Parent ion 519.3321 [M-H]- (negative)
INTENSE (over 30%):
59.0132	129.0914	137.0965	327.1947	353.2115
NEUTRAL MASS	520.3400
FORMULA	C30H48O7
SMILES	CC(C)(O)CCC(=O)C(C)(O)C1C(O)CC2(C)C3CC=C4C(CC(O)C(O)C4(C)C)C3(C)C(=O)CC12C
NAME	Cucurbitacin IIb
MAIN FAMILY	Cucurbitaceae
INSTRUMENT	Orbitrap ID-X
COLLISION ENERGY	60% (normalized)
